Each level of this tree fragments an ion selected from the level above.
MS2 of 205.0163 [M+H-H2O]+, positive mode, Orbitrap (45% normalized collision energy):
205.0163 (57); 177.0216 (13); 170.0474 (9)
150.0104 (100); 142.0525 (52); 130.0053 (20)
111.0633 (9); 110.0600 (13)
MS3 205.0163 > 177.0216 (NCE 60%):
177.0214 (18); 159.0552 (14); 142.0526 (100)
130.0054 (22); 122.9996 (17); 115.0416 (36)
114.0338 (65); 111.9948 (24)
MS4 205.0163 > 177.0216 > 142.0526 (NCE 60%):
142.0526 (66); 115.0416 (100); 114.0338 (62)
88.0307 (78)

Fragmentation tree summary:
C10H6ClN2O+ -(CO)-> C9H6ClN2+ -(Cl)-> C9H6N2+
{"formula": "C10H7ClN2O2", "smiles": "O=C(O)c1cccn1-c1ncccc1Cl"}
